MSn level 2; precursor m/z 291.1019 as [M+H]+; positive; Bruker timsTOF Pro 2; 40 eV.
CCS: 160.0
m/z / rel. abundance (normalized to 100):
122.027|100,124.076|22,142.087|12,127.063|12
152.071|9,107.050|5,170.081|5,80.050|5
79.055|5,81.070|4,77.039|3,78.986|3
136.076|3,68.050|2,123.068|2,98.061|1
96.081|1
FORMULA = C11H18N2O5S
SMILES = CN(CC(=O)N1C2CCC1C(C(=O)O)C2)S(C)(=O)=O
